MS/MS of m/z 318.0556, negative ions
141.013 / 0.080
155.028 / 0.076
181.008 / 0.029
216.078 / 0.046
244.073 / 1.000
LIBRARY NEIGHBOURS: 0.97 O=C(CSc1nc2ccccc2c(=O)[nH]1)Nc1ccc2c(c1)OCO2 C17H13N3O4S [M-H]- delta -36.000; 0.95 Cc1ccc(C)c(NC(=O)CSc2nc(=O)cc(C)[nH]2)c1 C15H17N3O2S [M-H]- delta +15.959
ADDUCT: [M-H]-
CANDIDATE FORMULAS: C12H7F2N7O2 (-0.2 ppm), C14H13N3O4S (+0.6 ppm), C15H9N7S (-3.6 ppm); 40 CHNOPSFCl formulas within 5 ppm
FORMULA: C14H13N3O4S
FRAGMENTS: 155.028 C6H7N2OS-, 141.013 C5H5N2OS-
SMILES: n1c(SCC(=O)Nc2ccc3c(c2)OCO3)[nH]c(C)cc1=O
INSTRUMENT: Orbitrap ID-X
COLLISION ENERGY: NCE 30%
